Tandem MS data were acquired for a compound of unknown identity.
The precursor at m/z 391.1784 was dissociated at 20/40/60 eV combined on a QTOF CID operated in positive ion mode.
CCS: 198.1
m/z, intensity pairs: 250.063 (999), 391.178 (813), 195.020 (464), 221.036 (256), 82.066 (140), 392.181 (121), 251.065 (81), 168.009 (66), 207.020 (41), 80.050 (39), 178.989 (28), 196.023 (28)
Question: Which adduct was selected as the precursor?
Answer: [M+H]+
Question: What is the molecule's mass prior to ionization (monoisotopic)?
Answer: 390.1701
Question: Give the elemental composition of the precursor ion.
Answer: C17H26F3N4OS+
Question: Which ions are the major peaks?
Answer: 250.063 C9H11F3N3S+, 221.036 C8H8F3N2S+, 207.020 C7H6F3N2S+, 195.020 C6H6F3N2S+, 82.066 C5H8N+
Question: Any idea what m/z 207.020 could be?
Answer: C7H6F3N2S+
Question: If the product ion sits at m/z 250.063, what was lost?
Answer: C8H15NO
Question: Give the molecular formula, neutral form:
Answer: C17H25F3N4OS
Question: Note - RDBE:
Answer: 6
Question: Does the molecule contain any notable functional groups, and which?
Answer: amide, tertiary amine, aniline nitrogen, piperidine, piperazine, thiazole, trifluoromethyl
Question: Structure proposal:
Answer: c1(C(F)(F)F)cnc(N2CCN(CC(=O)N3CC(C)CC(C)C3)CC2)s1
